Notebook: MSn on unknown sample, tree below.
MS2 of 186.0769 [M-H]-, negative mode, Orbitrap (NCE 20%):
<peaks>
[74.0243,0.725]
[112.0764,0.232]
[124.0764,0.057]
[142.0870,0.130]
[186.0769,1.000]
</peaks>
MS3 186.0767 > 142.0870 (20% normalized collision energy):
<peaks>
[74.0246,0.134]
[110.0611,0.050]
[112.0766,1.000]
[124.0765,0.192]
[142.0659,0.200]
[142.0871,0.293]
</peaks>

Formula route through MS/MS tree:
C8H12NO4- -(CO2)-> C7H12NO2-
{"formula": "C8H13NO4", "smiles": "O=C(O)CNC(=O)C1CCOCC1"}
